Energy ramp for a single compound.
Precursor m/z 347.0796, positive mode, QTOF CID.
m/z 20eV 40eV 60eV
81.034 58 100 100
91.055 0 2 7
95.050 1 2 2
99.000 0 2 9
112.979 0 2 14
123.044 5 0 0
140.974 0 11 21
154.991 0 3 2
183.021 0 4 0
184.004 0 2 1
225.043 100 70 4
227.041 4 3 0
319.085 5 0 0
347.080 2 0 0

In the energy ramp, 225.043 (C10H10ClN2O2+) starts as the base peak and 81.034 (C5H5O+) ends as it.
- The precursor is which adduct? [M+H]+
- Major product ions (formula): 225.043 C10H10ClN2O2+; 140.974 C6H2ClO2+; 112.979 C5H2ClO+; 81.034 C5H5O+
- Neutral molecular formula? C17H15ClN2O4
- Resolved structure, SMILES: Clc1cc(-c2noc(CCc3ccco3)n2)cc2c1OCCCO2
- Which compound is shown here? 3-(9-chloro-3,4-dihydro-2H-1,5-benzodioxepin-7-yl)-5-[2-(furan-2-yl)ethyl]-1,2,4-oxadiazole
